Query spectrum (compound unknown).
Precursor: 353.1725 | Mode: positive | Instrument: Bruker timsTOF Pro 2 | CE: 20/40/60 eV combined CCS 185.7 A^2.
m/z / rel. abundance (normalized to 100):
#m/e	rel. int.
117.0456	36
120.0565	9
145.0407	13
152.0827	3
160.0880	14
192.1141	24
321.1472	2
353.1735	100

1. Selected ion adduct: [M+H]+
2. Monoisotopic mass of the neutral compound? 352.1648
3. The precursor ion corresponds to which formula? C18H21N6O2+
4. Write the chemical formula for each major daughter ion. 192.1141 C10H14N3O+; 160.0880 C9H10N3+; 152.0827 C7H10N3O+; 145.0407 C8H5N2O+; 120.0565 C6H6N3+; 117.0456 C7H5N2+
5. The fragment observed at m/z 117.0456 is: C7H5N2+
6. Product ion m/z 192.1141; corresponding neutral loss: C8H7N3O
7. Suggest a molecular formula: C18H20N6O2
8. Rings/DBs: 12
9. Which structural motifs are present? amide; methoxy; aniline nitrogen; pyridine; pyrrolidine; pyrimidine
10. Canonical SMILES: COC1CC(CNC(=O)c2ccc3cc[nH]c3n2)N(c2ccncn2)C1
